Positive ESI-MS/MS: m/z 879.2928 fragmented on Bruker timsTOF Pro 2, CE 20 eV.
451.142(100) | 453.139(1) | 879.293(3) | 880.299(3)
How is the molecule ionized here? [2M+Na]+. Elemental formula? C21H24N4O4S.
